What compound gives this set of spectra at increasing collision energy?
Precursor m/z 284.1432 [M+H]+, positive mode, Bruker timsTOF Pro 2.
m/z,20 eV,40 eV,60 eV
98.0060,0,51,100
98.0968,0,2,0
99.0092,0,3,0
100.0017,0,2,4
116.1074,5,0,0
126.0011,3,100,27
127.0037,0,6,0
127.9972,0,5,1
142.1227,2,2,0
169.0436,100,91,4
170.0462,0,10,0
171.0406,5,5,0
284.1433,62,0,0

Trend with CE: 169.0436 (C7H9N2OS+) dominant early, 98.0060 (C4H4NS+) dominant late.
Give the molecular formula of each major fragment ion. 169.0436 C7H9N2OS+, 126.0011 C5H4NOS+, 98.0060 C4H4NS+. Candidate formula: C13H21N3O2S. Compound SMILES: Cc1ncc(C(=O)NCCN2CC(C)OC(C)C2)s1.
